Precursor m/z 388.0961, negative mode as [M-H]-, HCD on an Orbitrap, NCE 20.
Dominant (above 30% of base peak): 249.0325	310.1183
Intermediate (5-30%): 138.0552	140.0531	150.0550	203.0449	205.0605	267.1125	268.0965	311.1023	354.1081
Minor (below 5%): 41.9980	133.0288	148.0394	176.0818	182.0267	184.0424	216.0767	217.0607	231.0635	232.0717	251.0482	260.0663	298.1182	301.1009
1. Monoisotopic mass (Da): 389.1045
2. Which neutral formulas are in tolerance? C12H22Cl2FN5O4 (+0.2 ppm), C12H20N7O4PS (-0.3 ppm), C18H19N3O5S (-3.0 ppm); 79 CHNOPSFCl formulas within 5 ppm
3. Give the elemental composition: C18H19N3O5S
4. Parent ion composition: C18H18N3O5S-
5. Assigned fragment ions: 354.1081 C18H16N3O5-; 310.1183 C17H16N3O3-; 249.0325 C11H9N2O3S-; 203.0449 C10H7N2O3-; 138.0552 C7H8NO2-
6. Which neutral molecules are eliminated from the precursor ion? H2S (hydrogen sulfide) to 354.1081
7. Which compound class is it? Beta lactams
8. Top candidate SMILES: CC=CC1=C(C(=O)O)N2C(=O)C(NC(=O)C(N)c3ccc(O)cc3)C2SC1
9. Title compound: Cefprozil
